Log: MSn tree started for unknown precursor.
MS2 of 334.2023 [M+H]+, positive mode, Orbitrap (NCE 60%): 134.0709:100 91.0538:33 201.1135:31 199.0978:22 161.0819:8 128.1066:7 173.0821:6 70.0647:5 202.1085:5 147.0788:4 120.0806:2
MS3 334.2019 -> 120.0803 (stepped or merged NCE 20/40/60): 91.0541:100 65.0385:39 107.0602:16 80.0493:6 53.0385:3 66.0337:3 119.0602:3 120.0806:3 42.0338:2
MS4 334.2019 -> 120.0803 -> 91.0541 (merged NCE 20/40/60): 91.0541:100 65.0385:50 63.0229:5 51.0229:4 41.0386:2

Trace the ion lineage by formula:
C20H24N5+ -(C12H14N4)-> C8H10N+ -(CH3N)-> C7H7+
Question: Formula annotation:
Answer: C20H23N5
Question: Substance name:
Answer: 2-benzyl-5-{6-methyl-5H-pyrrolo[3,2-d]pyrimidin-4-yl}-octahydropyrrolo[3,4-c]pyrrole
Question: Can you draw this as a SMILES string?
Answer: C1C2CN(c3ncnc4cc(C)[nH]c34)CC2CN1Cc1ccccc1
